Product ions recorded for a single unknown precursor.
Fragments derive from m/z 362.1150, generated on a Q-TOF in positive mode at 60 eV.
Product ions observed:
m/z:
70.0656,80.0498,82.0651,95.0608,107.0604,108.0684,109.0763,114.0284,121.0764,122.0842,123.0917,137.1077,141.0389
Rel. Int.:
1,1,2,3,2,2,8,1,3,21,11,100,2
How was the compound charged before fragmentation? [M+H]+. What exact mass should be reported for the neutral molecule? 361.1072. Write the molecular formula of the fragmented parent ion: C15H19F3N3O2S+. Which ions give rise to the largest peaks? 137.1077 C8H13N2+, 123.0917 C7H11N2+, 122.0842 C7H10N2+, 109.0763 C6H9N2+. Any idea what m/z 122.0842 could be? C7H10N2+. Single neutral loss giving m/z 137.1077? C7H6F3NO2S. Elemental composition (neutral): C15H18F3N3O2S. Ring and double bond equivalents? 7. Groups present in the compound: aniline nitrogen; sulfonamide; benzene ring; pyrazole; trifluoromethyl. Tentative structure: CCc1nn(C)c(CC)c1S(=O)(=O)Nc1ccccc1C(F)(F)F.
